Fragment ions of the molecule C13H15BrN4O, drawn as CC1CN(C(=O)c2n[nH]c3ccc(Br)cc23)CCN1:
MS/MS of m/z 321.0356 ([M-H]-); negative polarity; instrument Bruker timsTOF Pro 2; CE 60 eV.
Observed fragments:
78.9182(100%) 114.0226(5%) 115.0317(3%) 192.9404(5%) 193.9360(16%) 194.9554(21%) 221.9450(2%) 241.1087(6%)
Ion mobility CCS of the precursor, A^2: 167.3
